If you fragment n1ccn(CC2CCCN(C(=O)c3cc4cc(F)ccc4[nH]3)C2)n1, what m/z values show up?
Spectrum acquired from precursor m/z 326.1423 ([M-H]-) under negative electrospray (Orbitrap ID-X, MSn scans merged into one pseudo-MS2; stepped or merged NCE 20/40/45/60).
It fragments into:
(64.019 71)|(68.025 41)|(114.035 183)|(133.033 118)|(134.041 1000)|(147.049 75)|(257.110 263)|(326.142 135)
